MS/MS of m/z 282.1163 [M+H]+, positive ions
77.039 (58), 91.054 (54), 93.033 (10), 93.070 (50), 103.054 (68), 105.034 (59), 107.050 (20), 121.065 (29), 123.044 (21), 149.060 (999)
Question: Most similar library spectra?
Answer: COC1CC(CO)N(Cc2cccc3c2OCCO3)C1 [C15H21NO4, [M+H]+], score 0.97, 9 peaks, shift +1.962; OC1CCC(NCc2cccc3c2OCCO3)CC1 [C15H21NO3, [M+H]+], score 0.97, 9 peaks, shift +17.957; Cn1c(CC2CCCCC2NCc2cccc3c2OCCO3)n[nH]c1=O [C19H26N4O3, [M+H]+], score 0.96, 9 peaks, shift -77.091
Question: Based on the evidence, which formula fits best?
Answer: C14H19NO3S
Question: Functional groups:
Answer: amide; thioether; benzene ring
Question: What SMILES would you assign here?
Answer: CC(C)NC(=O)CSCc1cccc2c1OCCO2
Question: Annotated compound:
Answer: 2-{[(2,3-dihydro-1,4-benzodioxin-5-yl)methyl]sulfanyl}-N-(propan-2-yl)acetamide
Question: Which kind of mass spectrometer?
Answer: Bruker timsTOF Pro 2
Question: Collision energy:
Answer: 40 eV
Question: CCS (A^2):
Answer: 234.0
